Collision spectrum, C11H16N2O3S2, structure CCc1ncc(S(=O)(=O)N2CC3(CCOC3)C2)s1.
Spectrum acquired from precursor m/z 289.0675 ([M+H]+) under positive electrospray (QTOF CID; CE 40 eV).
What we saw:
  289.0686, 7 <C11H17N2O3S2+>
  205.0104, 21 <C6H9N2O2S2+>
  193.0102, 4 <C5H9N2O2S2+>
  177.9982, 8 <C5H8NO2S2+>
  113.0298, 100 <C5H7NS+>
  112.0220, 5 <C5H6NS+>
  99.0140, 4 <C4H5NS+>
